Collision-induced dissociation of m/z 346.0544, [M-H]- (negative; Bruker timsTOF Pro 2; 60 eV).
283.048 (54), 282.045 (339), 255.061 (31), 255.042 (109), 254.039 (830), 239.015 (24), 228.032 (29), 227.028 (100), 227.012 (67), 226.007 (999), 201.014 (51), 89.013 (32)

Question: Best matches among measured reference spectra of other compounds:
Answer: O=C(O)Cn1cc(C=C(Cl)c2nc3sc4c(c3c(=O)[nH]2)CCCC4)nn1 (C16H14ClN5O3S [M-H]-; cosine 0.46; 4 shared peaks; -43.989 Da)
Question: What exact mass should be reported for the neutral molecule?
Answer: 347.0608
Question: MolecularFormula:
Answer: C15H14ClN5OS
Question: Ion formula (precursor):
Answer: C15H13ClN5OS-
Question: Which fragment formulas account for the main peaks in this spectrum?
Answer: 227.028 C12H7N2OS-; 201.014 C10H5N2OS-; 89.013 C5HN2-
Question: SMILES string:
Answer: Cn1ncc(C=C(Cl)c2nc3sc4c(c3c(=O)[nH]2)CCCC4)n1
